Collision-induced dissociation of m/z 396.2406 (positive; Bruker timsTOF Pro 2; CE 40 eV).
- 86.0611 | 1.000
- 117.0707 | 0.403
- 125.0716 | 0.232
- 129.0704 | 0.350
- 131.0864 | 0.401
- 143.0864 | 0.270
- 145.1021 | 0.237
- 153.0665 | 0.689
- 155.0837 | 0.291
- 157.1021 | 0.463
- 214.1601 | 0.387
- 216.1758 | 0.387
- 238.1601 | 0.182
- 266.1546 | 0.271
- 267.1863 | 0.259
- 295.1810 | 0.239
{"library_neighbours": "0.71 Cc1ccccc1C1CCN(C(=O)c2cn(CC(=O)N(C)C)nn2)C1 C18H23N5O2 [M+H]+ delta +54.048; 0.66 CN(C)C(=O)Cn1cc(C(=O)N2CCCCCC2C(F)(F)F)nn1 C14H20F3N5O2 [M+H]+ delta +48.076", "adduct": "[M+H]+", "neutral_mass": "395.2321", "formula": "C22H29N5O2", "smiles": "CN(C)C(=O)Cn1cc(C(=O)N2CCCC3(CCCCc4ccccc43)C2)nn1"}
